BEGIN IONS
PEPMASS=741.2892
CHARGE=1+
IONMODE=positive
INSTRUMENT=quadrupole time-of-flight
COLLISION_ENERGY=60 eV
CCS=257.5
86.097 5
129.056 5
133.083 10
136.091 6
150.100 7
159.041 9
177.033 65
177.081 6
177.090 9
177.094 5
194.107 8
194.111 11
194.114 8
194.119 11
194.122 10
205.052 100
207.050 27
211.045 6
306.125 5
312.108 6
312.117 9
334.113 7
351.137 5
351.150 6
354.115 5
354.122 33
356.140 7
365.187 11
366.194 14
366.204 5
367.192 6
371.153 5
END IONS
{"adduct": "[2M+H]+", "neutral_mass": "370.1417", "formula": "C17H18F4N4O", "groups": "lactam; secondary amine; benzene ring; pyrazole; trifluoromethyl; aryl fluoride", "smiles": "Cn1cc(C2NC(=O)CCC2NCc2ccc(F)c(C(F)(F)F)c2)cn1"}
